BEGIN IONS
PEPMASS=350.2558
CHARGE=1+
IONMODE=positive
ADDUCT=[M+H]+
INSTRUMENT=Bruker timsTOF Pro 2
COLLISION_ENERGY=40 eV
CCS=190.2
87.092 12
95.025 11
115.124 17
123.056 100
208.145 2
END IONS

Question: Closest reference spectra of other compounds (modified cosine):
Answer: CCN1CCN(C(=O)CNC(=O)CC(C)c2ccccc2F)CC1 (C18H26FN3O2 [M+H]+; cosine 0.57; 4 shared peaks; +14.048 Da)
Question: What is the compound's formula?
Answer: C18H31N5O2
Question: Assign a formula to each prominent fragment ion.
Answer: 123.056 C6H7N2O+, 115.124 C6H15N2+, 95.025 C4H3N2O+, 87.092 C4H11N2+
Question: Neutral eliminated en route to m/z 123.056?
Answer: C12H25N3O
Question: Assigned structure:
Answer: CCn1cc(C(=O)NC(CC(C)C)C(=O)N2CCC(N(C)C)C2)cn1
